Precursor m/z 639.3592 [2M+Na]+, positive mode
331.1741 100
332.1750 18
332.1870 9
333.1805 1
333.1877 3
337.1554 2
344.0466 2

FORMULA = C15H24N4O3
FRAGMENTS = 331.1741 C15H24N4NaO3+
INSTRUMENT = Bruker timsTOF Pro 2
COLLISION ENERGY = 40 eV
CCS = 248.6
